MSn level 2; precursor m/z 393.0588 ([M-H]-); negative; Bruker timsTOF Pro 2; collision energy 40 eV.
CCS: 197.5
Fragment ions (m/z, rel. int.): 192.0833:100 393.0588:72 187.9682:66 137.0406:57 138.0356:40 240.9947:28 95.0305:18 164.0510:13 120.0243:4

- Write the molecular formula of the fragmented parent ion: C19H16Cl2FN2O2-
- Molecular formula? C19H17Cl2FN2O2
- What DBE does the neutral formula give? 11
- Inferred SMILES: O=C(NC1CCN(C(=O)c2ccc(Cl)c(Cl)c2)CC1)c1ccc(F)cc1
